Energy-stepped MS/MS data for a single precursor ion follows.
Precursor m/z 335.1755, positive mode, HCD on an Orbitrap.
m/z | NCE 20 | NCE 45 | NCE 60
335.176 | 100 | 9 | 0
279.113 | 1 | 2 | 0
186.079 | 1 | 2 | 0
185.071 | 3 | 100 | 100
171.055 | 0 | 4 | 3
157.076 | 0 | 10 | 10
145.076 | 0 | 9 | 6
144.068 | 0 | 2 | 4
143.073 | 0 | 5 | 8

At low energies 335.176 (C21H23N2O2+) dominates the spectrum; 185.071 (C11H9N2O+) does so at high energies.
Adduct	[M+H]+
Fragments	185.071 C11H9N2O+, 157.076 C10H9N2+
Formula	C21H22N2O2
Smiles	c1ccnc2cccc(NC(=O)COc3ccc(C(C)(C)C)cc3)c12
Name	2-(4-tert-butylphenoxy)-N-(5-quinolinyl)acetamide
